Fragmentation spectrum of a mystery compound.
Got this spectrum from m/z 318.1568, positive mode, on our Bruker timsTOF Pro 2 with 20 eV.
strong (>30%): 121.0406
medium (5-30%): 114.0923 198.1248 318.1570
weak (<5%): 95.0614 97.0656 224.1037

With [M+H]+ as the ion type, we get M = 318.1568 - 1.0073 = 317.1495.
Accurate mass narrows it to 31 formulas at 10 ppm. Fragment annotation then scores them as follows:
C12H20FN5O4 -1.3 ppm, 100%
C15H19N5O3 +2.3 ppm, 100%
C13H24N3O4P -2.9 ppm, 100%
C10H20ClN9O +5.0 ppm, 100%
Fragment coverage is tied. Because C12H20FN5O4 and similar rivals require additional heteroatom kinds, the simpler C15H19N5O3 is chosen (+2.3 ppm; RDBE 9).
Working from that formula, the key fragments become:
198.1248 C9H16N3O2+, loss of C6H4N2O
121.0406 C6H5N2O+, loss of C9H15N3O2
114.0923 C6H12NO+, loss of C9H8N4O2
95.0614 C5H7N2+, loss of C10H13N3O3
Fragment-to-structure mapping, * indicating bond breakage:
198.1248 *NC(c1nc(C)no1)C1CCOCC1
121.0406 *C(=O)Nc1cccnc1
114.0923 *NC(*)C1CCOCC1
95.0614 *Nc1cccnc1
Output: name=1-[(3-methyl-1,2,4-oxadiazol-5-yl)(oxan-4-yl)methyl]-3-(pyridin-3-yl)urea; formula=C15H19N5O3; smiles=N(C(=O)Nc1cccnc1)C(c1nc(C)no1)C1CCOCC1
